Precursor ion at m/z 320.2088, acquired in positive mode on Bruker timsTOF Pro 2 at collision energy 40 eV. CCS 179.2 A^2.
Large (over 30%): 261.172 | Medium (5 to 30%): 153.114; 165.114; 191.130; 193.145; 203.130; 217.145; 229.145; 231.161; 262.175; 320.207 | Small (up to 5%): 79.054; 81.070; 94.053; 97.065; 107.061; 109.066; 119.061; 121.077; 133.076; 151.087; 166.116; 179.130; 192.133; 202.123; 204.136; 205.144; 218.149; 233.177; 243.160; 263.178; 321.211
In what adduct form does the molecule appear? [M+H]+
Formula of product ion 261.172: C14H21N4O+
Which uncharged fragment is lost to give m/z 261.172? C2H5NO
What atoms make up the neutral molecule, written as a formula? C16H25N5O2
What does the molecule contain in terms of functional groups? amide; aniline nitrogen; pyrrolidine
Q: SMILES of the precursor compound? CCc1nnc(N2CC3COCCC3(C(=O)NC)C2)nc1CC
